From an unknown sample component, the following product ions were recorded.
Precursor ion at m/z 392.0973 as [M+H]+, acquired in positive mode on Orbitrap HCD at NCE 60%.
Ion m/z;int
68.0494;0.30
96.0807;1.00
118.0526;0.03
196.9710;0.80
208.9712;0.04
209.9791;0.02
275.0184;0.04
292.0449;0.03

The [M+H]+ assignment implies a neutral mass of 392.0973 - 1.0073 = 391.0900 Da.
Elemental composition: C18H22BrN3O2, +1.2 ppm, RDBE 9.
Explained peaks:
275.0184 C13H12BrN2+, loss of C5H11NO2
208.9712 C8H6BrN2+, loss of C10H17NO2
196.9710 C7H6BrN2+, loss of C11H17NO2
118.0526 C7H6N2+, loss of C11H17BrNO2
96.0807 C6H10N+, loss of C12H13BrN2O2
68.0494 C4H6N+, loss of C14H17BrN2O2
Product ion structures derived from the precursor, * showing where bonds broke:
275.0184 *C1CCC(C(*)c2nc3ccc(Br)cc3[nH]2)C1
208.9712 *C(*)c1nc2ccc(Br)cc2[nH]1
196.9710 *c1nc2ccc(Br)cc2[nH]1
118.0526 *c1ccc2nc(*)[nH]c2c1
The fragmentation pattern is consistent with CC(C)(C)OC(=O)N1C2CCC(C2)C1c1nc2ccc(Br)cc2[nH]1, formula C18H22BrN3O2.
